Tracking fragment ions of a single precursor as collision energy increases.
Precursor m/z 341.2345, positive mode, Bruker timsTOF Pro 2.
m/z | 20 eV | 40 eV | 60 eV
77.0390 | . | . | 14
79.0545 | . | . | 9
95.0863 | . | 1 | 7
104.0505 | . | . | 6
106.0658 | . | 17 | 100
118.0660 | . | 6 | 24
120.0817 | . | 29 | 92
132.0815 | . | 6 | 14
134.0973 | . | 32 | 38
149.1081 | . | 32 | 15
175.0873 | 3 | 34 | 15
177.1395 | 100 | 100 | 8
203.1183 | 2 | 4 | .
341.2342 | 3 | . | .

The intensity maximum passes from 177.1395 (C11H17N2+) at low energy to 106.0658 (C7H8N+) at high energy.
adduct	[M+H]+
formula	C20H28N4O
smiles	C1CN(C(=O)NCC2CCC(C#N)CC2)CCN(c2ccccc2)C1
